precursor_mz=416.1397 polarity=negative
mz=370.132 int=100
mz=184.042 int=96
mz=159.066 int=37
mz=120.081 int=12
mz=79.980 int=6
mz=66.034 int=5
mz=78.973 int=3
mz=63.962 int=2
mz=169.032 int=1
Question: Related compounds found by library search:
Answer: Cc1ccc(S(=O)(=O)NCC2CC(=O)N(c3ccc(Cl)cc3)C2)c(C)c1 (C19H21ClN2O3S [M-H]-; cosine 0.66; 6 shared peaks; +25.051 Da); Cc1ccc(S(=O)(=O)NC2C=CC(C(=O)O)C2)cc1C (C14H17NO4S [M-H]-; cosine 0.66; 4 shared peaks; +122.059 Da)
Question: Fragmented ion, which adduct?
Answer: [M+HCOO]-
Question: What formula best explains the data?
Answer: C18H21N5O2S
Question: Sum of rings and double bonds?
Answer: 11
Question: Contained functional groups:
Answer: sulfonamide, benzene ring
Question: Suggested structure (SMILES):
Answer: Cc1ccc(C)c(S(=O)(=O)NCCNc2ccc(-n3cccc3)nn2)c1
Question: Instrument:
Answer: Orbitrap ID-X
Question: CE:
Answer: stepped or merged NCE 15/20/60
